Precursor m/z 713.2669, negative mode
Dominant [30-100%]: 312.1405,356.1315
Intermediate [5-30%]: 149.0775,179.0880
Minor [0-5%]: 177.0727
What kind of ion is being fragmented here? [2M-H]-. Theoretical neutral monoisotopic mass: 357.1376. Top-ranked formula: C20H20FNO4. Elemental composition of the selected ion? C40H39F2N2O8-. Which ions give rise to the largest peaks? 312.1405 C19H19FNO2-; 179.0880 C11H12FO-; 149.0775 C10H10F-. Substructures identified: carboxylic acid, amide, benzene ring, aryl fluoride. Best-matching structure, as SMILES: O=C(O)c1ccc(C(=O)NCC2(c3ccc(F)cc3)CCOCC2)cc1. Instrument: Bruker timsTOF Pro 2. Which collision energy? 60 eV. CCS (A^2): 266.9.
